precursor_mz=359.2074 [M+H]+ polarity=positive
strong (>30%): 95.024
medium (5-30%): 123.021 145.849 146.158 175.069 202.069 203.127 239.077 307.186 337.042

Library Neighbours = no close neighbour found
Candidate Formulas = C19H26N4O3 (-1.0 ppm), C19H31FO3S (+6.5 ppm), C11H27FN6O6 (+7.0 ppm), C22H30O2S (+9.7 ppm); 47 CHNOPSFCl formulas within 10 ppm
Formula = C19H26N4O3
Precursor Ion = C19H27N4O3+
Fragments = 95.024 C4H3N2O+
Rdbe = 9
Smiles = COC1CC(COc2cccnc2)N(C(=O)c2cnn(CC(C)C)c2)C1
Instrument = Bruker timsTOF Pro 2
Collision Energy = 20/40/60 eV combined
Ccs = 263.3
